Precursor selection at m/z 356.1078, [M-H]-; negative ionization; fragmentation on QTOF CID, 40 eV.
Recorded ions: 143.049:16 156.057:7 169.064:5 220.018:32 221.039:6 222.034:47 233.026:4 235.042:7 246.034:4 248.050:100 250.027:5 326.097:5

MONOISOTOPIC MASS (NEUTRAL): 357.1147. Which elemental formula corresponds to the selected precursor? C18H18N3O3S-. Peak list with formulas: 248.050 C11H10N3O2S-, 222.034 C9H8N3O2S-, 220.018 C9H6N3O2S-. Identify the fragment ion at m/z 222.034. C9H8N3O2S-. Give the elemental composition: C18H19N3O3S. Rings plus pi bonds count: 11. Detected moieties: alcohol; aniline nitrogen; benzene ring; pyrimidine. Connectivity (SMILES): C(O)C(Cc1ccccc1)Nc1ncnc2ccc(S(C)(=O)=O)cc12.
